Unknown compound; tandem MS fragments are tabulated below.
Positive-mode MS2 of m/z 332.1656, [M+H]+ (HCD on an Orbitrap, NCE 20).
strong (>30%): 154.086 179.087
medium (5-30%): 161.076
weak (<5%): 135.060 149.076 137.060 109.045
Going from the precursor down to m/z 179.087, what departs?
C8H11NO2
Identify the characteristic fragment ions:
109.045 = fluorobenzyl
What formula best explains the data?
C19H22FNO3
What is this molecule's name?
N-[4-(3-fluorophenyl)oxan-4-yl]-3-(propan-2-yl)furan-2-carboxamide
Identify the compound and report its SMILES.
CC(C)c1ccoc1C(=O)NC1(c2cccc(F)c2)CCOCC1
